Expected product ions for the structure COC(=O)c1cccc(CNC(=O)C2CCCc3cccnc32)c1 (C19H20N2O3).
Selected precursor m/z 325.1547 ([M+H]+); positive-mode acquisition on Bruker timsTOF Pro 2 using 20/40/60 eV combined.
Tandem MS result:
pk 91.055 62 C7H7+
pk 117.058 493 C8H7N+
pk 119.049 78 C8H7O+
pk 130.066 87 C9H8N+
pk 132.081 999 C9H10N+
pk 149.060 247 C9H9O2+
pk 160.076 172 C10H10NO+
pk 293.129 40 C18H17N2O2+
pk 307.144 60 C19H19N2O2+
pk 325.155 619 C19H21N2O3+
CCS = 176.0
